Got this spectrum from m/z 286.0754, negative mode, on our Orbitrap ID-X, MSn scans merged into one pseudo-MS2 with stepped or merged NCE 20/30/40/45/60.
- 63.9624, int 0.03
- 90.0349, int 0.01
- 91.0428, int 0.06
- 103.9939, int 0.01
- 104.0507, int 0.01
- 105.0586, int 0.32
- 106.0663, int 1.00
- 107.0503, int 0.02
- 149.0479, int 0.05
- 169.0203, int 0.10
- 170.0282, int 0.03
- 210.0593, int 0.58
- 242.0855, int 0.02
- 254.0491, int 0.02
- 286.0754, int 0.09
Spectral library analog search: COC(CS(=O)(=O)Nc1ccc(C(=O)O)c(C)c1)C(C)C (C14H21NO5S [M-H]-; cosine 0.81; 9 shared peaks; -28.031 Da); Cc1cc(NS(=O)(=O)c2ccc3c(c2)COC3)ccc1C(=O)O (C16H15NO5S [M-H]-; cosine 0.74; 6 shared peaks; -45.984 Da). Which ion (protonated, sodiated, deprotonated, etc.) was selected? [M-H]-. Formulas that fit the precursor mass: C12H17NO5S (-0.2 ppm), C9H15F2NO7 (+3.5 ppm), C13H13N5OS (-4.9 ppm); 15 CHNOPSFCl formulas within 5 ppm. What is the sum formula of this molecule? C12H17NO5S. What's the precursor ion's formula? C12H16NO5S-. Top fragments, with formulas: 210.0593 C10H12NO2S-, 106.0663 C7H8N-, 105.0586 C7H7N-. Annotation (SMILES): c1(C)cc(NS(=O)(=O)CC(C)OC)ccc1C(=O)O.
